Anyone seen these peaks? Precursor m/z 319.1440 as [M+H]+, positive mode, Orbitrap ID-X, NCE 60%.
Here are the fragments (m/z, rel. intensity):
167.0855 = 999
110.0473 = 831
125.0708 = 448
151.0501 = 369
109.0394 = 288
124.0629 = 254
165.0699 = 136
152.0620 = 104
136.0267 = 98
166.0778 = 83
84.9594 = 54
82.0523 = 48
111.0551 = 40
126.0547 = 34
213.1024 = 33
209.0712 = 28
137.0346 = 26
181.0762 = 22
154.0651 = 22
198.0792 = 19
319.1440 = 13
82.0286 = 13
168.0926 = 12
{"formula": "C20H18N2O2", "groups": "amide; methoxy; benzene ring; pyridine", "smiles": "COc1ccc(NC(=O)C(c2ccccc2)c2ccccc2)cn1", "name": "N-(6-methoxypyridin-3-yl)-2,2-diphenylacetamide"}
